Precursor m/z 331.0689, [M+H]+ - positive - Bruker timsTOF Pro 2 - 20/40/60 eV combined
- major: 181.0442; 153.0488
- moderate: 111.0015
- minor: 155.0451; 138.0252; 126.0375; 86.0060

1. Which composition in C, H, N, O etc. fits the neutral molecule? C15H14N4OS2
2. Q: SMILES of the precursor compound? c1csc(N2CCCC2C(=O)Nc2nc3ccccc3s2)n1
3. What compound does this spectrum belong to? N-(1,3-benzothiazol-2-yl)-1-(1,3-thiazol-2-yl)pyrrolidine-2-carboxamide
